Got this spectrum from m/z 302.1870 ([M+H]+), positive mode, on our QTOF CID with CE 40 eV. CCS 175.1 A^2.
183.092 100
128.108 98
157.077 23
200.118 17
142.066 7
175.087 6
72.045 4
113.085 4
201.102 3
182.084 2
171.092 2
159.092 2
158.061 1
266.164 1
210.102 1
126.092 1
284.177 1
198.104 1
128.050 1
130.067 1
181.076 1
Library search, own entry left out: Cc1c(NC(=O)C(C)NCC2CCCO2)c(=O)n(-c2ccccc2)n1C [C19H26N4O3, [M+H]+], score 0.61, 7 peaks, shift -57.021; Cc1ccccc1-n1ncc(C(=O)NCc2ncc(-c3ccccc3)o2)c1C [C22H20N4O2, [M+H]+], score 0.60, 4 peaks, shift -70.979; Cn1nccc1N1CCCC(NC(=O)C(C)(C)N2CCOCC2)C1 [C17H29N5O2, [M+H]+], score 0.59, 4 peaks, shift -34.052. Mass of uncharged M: 301.1790. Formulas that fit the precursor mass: C10H23N9S (0.0 ppm), C17H23N3O2 (+2.3 ppm), C12H23F4N3O (+6.6 ppm); 15 CHNOPSFCl formulas within 10 ppm. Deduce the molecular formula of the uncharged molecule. C17H23N3O2. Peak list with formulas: 200.118 C12H14N3+; 183.092 C12H11N2+; 175.087 C10H11N2O+; 157.077 C10H9N2+; 142.066 C10H8N+; 128.108 C7H14NO+; 113.085 C6H11NO+; 72.045 C3H6NO+. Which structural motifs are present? amide; alcohol; benzene ring; pyridine. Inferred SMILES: O=C(NCCNc1nc2ccccc2cc1CO)C(C)(C)C.
